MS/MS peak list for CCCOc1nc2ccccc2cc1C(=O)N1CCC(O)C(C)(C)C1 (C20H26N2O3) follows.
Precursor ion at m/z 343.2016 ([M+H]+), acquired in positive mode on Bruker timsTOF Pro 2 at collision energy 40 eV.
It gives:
m/z:
112.1123; 116.0498; 128.0500; 172.0399; 174.0554; 186.0920; 214.0872
rel_int:
3; 7; 4; 100; 18; 2; 17
ann:
C7H14N+; C8H6N+; C9H6N+; C10H6NO2+; C10H8NO2+; C12H12NO+; C13H12NO2+
CCS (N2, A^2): 186.0
